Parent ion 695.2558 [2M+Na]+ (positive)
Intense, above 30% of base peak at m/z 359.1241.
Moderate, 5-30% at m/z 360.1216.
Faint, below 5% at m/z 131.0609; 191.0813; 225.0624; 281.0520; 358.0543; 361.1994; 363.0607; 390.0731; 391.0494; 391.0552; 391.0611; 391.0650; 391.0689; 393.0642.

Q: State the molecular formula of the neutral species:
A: C17H16N6O2
Q: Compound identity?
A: 5-oxo-N-{pyrazolo[1,5-a]pyrimidin-7-yl}-1-[(pyridin-2-yl)methyl]pyrrolidine-3-carboxamide
Q: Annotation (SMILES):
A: O=C(Nc1ccnc2ccnn12)C1CC(=O)N(Cc2ccccn2)C1
Q: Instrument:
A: Bruker timsTOF Pro 2
Q: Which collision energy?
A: 60 eV
Q: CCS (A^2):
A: 248.0
